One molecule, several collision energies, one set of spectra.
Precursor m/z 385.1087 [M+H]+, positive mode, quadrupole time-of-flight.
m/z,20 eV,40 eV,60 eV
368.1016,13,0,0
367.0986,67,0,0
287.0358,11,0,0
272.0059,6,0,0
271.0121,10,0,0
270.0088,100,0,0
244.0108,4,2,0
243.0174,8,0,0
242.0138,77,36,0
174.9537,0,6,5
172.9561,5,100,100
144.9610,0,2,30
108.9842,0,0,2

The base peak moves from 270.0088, C12H10Cl2NO2+, at the lowest energy to 172.9561, C7H3Cl2O+, at the highest.
fragments	367.0986 C18H21Cl2N2O2+; 287.0358 C12H13Cl2N2O2+; 270.0088 C12H10Cl2NO2+; 242.0138 C11H10Cl2NO+; 172.9561 C7H3Cl2O+; 144.9610 C6H3Cl2+
formula	C18H22Cl2N2O3
smiles	c1(Cl)cc(Cl)cc(C(=O)N2CCCC2C(=O)NCCC2(O)CCC2)c1
